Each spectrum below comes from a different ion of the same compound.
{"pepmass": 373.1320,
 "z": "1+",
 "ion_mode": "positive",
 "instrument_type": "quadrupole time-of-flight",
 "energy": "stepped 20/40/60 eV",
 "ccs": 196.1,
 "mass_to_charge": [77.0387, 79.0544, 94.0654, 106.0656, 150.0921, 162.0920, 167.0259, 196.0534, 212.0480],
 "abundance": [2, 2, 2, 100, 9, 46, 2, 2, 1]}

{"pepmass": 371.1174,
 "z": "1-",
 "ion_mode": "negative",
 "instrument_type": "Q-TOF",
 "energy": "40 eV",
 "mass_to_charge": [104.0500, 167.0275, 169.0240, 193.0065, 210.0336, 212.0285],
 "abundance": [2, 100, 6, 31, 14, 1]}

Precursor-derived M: 372.1247 from 373.1320 as [M+H]+; 372.1247 from 371.1174 as [M-H]-.
Question: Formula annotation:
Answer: C20H21ClN2O3
Question: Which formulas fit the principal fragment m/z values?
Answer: from the [M+H]+ precursor, 162.0920 C10H12NO+, 150.0921 C9H12NO+, 106.0656 C7H8N+
Question: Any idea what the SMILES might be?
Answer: C1COc2c1cc(Cl)cc2CC(=O)NCc1ccc(C(=O)NCC)cc1
